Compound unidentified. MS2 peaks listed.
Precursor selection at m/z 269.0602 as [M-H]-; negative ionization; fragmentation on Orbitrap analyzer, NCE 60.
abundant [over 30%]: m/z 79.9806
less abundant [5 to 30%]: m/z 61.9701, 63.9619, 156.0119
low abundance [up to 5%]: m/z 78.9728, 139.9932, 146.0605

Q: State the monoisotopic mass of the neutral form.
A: 270.0674
Q: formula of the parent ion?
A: C11H13N2O4S-
Q: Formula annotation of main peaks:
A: 156.0119 C6H6NO2S-, 139.9932 C6H4O2S-, 79.9806 H2NO2S-, 63.9619 O2S-, 61.9701 NOS-
Q: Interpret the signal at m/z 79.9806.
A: H2NO2S-
Q: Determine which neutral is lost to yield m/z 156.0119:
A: C5H7NO2
Q: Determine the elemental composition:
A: C11H14N2O4S
Q: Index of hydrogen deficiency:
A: 6
Q: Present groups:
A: carboxylic acid; aniline nitrogen; sulfonamide; benzene ring
Q: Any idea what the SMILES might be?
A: C=CCN(C)c1ccc(S(N)(=O)=O)cc1C(=O)O
